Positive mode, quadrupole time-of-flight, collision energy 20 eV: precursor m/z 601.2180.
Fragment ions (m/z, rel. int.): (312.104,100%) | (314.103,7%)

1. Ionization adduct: [2M+Na]+
2. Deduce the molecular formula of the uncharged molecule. C16H19NO2S
